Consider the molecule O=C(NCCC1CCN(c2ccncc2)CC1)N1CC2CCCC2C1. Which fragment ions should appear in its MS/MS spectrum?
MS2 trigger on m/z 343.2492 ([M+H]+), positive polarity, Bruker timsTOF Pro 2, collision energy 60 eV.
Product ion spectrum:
large (over 30%): 232.1450
medium (5 to 30%): 107.0622; 147.0924; 175.1239; 189.1395
small (up to 5%): 121.0773; 133.0776; 161.1079
